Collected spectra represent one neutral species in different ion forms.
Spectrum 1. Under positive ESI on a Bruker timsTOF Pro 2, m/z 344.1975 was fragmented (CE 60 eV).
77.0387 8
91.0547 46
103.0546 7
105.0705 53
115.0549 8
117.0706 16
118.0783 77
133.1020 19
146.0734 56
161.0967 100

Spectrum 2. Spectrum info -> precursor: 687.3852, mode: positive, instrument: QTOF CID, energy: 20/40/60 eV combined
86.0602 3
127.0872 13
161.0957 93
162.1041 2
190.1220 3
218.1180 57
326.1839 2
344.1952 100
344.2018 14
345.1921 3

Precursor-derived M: 343.1902 from 344.1975 as [M+H]+, 343.1890 from 687.3852 as [2M+H]+.
1. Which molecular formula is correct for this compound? C19H25N3O3
2. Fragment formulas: from the [2M+H]+ precursor, 344.1952 C19H26N3O3+, 218.1180 C13H16NO2+, 190.1220 C12H16NO+, 161.0957 C11H13O+, 127.0872 C6H11N2O+
3. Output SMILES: Cc1noc(C)c1N(C)C(=O)CNC(=O)c1ccc(C(C)(C)C)cc1
